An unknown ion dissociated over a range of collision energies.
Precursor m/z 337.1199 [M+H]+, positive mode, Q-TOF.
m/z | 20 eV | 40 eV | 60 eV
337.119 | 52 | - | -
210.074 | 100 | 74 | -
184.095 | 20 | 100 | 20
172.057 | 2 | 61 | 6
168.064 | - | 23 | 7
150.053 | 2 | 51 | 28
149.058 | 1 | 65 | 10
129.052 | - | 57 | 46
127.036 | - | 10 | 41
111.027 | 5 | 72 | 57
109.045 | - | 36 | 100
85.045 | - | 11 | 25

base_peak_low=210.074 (C8H11F3NO2+); base_peak_high=109.045 (C4H7F2O+)
Fragments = 210.074 C8H11F3NO2+; 184.095 C7H13F3NO+; 172.057 C8H8F2NO+; 168.064 C6H9F3NO+; 150.053 C6H7F3N+; 149.058 C7H8F3+; 129.052 C4H8F3O+; 127.036 C4H6F3O+
Formula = C14H19F3N2O2S
Smiles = O=C(NCCc1cccs1)N1CCC(C(O)C(F)(F)F)CC1
